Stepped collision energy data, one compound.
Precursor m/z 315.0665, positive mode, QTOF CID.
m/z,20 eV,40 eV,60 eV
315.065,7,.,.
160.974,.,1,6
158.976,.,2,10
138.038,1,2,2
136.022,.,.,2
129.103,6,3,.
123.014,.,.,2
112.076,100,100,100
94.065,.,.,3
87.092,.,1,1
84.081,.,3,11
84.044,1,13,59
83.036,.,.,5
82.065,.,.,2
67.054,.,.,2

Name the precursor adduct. [M+H]+
Fragment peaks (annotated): 112.076 C6H10NO+; 84.081 C5H10N+; 84.044 C4H6NO+
Based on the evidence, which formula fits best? C14H16Cl2N2O2
Identify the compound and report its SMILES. CCN1CC(NC(=O)Cc2ccc(Cl)c(Cl)c2)CC1=O
Identify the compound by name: 2-(3,4-dichlorophenyl)-N-(1-ethyl-5-oxopyrrolidin-3-yl)acetamide
